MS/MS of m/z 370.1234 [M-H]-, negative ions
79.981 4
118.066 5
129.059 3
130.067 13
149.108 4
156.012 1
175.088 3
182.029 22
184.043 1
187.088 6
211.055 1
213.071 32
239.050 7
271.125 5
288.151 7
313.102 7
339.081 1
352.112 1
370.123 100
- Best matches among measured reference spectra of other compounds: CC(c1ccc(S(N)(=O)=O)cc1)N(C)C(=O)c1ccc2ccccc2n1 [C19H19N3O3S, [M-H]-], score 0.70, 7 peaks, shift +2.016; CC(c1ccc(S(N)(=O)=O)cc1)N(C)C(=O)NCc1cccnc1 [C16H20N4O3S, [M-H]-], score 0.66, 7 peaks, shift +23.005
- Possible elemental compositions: C19H21N3O3S (+0.8 ppm), C11H25N5O5S2 (+2.6 ppm), C16H19F6NO2 (-3.6 ppm), C19H18FN3O4 (+6.8 ppm), C16H17N7O4 (-9.5 ppm); 93 CHNOPSFCl formulas within 10 ppm
- What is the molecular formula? C19H21N3O3S
- Write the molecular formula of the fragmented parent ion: C19H20N3O3S-
- Give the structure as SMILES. Cc1ccc2cc(C(=O)N(C)C(C)c3cccc(S(N)(=O)=O)c3)[nH]c2c1
- Which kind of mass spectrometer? Bruker timsTOF Pro 2
- Which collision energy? stepped 20/40/60 eV
- Collision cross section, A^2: 199.1
